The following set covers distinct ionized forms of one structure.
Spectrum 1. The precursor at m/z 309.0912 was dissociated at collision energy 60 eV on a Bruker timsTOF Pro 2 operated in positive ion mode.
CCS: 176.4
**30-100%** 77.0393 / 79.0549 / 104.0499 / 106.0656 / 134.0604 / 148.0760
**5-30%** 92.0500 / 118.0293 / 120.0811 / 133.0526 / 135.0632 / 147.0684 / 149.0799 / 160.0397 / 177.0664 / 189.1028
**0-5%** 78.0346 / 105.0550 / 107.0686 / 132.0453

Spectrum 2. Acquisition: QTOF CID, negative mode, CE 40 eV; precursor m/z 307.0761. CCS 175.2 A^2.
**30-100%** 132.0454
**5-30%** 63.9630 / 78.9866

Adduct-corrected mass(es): 308.0839 from 309.0912 as [M+H]+, 308.0834 from 307.0761 as [M-H]-.
Formula: C14H16N2O4S
Fragments: from the [M+H]+ precursor, 177.0664 C9H9N2O2+, 134.0604 C8H8NO+, 133.0526 C8H7NO+, 106.0656 C7H8N+, 104.0499 C7H6N+
Smiles: Cc1ccc2oc(C(=O)NC3(C)CCS(=O)(=O)C3)cc2n1
